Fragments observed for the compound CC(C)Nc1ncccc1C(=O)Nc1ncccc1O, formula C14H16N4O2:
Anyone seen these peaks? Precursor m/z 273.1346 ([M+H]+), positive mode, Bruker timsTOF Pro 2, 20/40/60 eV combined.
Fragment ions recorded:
{163.0875, 100}
{145.0767, 91}
{273.1355, 32}
{121.0404, 21}
{93.0453, 18}
{111.0558, 17}
{104.0501, 7}
{123.0558, 6}
CCS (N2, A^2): 164.4
